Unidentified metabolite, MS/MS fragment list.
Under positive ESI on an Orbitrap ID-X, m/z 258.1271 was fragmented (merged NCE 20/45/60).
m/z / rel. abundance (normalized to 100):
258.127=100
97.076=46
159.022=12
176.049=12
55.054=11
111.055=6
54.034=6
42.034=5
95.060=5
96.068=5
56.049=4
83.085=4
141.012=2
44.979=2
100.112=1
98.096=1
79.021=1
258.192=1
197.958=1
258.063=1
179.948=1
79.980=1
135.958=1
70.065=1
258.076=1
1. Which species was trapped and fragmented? [M+H]+
2. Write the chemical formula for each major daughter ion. 176.049 C5H10N3O2S+; 159.022 C5H7N2O2S+; 97.076 C5H9N2+; 96.068 C5H8N2+; 95.060 C5H7N2+; 55.054 C4H7+; 54.034 C3H4N+; 42.034 C2H4N+
3. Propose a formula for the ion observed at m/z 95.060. C5H7N2+
4. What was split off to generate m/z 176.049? C6H10
5. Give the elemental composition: C11H19N3O2S
6. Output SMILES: Cc1n[nH]c(C)c1S(=O)(=O)NCC1CCCC1
